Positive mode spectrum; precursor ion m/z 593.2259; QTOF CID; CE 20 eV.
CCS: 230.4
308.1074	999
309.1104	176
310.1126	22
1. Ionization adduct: [2M+Na]+
2. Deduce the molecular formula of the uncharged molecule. C14H17F2NO3
